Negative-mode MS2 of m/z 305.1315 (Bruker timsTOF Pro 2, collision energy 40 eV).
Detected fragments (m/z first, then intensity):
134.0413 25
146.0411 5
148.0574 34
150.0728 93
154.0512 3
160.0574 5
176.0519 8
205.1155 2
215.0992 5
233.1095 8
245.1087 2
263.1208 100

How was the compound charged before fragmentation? [M-H]-. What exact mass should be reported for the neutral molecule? 306.1380. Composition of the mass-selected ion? C16H18FN2O3-. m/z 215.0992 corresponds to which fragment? C13H12FN2-. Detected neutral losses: C2H2O (ketene) to 263.1208. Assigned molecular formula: C16H19FN2O3. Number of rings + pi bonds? 8. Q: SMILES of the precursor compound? CC(=O)N1CCOCC1C(=O)Nc1ccc(C2CC2)c(F)c1. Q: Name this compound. 4-acetyl-N-(4-cyclopropyl-3-fluorophenyl)morpholine-3-carboxamide.
